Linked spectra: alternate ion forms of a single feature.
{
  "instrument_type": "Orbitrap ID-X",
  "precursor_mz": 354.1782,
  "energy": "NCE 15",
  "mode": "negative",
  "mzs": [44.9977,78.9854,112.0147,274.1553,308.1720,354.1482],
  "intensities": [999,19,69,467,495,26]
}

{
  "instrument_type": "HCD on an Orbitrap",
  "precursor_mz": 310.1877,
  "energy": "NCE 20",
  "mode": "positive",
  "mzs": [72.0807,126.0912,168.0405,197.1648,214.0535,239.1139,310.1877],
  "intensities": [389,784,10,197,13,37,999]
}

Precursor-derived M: 309.1800 from 354.1782 as [M+HCOO]-, 309.1804 from 310.1877 as [M+H]+.
{"formula": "C14H23N5O3", "fragments": "from the [M+HCOO]- precursor, 308.1720 C14H22N5O3-; 112.0147 C3H2N3O2-", "smiles": "CC(C)(CNC(=O)CCn1cc([N+](=O)[O-])cn1)N1CCCC1"}
